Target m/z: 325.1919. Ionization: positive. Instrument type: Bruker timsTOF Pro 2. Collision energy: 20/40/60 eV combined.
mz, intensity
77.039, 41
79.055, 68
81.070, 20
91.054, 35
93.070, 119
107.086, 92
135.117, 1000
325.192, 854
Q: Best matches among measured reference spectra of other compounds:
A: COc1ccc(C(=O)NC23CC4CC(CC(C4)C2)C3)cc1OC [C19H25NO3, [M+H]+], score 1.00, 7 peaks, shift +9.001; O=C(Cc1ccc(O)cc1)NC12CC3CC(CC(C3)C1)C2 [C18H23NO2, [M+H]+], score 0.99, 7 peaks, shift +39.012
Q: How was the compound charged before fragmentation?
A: [M+H]+
Q: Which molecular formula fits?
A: C20H24N2O2
Q: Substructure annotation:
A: amide; lactam; benzene ring
Q: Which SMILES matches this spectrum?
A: O=C1CCc2cc(C(=O)NC34CC5CC(CC(C5)C3)C4)ccc2N1
